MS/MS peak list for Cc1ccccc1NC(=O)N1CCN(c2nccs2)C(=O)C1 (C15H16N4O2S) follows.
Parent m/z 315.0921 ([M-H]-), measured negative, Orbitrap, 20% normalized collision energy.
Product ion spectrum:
  315.0911		80 [C15H15N4O2S-]
  281.1035		16
  215.0815		27 [C12H11N2O2-]
  189.1023		15 [C11H13N2O-]
  189.0659		33 [C10H9N2O2-]
  182.0383		100 [C7H8N3OS-]
  164.0165		7
  159.0919		22 [C10H11N2-]
  99.0015		69 [C3H3N2S-]
  82.0292		9 [C4H4NO-]
